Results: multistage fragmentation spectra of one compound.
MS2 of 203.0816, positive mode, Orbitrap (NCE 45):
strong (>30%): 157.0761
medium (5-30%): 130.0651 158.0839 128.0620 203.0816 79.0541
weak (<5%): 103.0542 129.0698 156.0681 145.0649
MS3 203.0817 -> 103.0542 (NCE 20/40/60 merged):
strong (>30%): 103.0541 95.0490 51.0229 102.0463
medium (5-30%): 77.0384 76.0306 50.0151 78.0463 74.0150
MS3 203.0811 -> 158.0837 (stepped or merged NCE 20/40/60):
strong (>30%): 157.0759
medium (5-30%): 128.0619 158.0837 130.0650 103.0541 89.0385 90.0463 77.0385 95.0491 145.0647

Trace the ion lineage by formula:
C11H11N2O2+ -(C3H4N2O2)-> C8H7+
C11H11N2O2+ -(CHO2)-> C10H10N2+
{"adduct": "[M+H]+", "formula": "C11H10N2O2", "smiles": "O=C(O)Cc1ccc(-n2cccn2)cc1"}
